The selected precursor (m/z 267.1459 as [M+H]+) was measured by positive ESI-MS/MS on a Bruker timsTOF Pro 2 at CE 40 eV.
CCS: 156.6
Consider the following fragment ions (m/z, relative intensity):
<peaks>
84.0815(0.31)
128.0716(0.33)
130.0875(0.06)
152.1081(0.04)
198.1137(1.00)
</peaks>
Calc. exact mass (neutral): 266.1379. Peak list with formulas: 198.1137 C10H16NO3+, 128.0716 C6H10NO2+, 84.0815 C5H10N+. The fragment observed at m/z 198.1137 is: C10H16NO3+. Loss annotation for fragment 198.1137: C2H3N3. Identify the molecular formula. C12H18N4O3. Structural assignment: O=C(O)C1CCCCN1C(=O)CCCn1cncn1.
